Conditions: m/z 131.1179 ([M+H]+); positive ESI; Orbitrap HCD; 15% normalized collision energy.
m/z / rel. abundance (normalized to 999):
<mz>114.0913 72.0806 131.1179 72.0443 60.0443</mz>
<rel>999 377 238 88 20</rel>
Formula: C6H14N2O
Name: N-(4-aminobutyl)acetamide
Smiles: CC(=O)NCCCCN
